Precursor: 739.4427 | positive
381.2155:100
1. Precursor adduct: [2M+Na]+
2. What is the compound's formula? C21H30N2O3
3. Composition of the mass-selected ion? C42H60N4NaO6+
4. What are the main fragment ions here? 381.2155 C21H30N2NaO3+
5. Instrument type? Bruker timsTOF Pro 2
6. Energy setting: 60 eV
7. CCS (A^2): 277.4
